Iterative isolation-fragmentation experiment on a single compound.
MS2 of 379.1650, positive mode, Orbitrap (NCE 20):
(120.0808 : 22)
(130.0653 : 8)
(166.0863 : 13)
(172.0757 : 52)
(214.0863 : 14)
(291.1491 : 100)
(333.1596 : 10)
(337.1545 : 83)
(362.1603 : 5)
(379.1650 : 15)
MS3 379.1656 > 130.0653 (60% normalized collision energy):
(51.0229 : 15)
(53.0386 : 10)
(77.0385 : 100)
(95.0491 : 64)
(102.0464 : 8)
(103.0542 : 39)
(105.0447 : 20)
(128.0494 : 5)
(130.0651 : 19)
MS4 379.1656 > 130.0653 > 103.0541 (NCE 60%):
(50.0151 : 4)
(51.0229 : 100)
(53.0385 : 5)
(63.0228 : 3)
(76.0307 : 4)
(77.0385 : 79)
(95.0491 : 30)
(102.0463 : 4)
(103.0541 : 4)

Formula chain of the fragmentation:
C22H23N2O4+ -(C13H15NO4)-> C9H8N+ -(CHN)-> C8H7+
Adduct	[M+H]+
Formula	C22H22N2O4
Smiles	CC(=O)c1cn(CCC(=O)NC(Cc2ccccc2)C(=O)O)c2ccccc12
Name	EiM08-13451
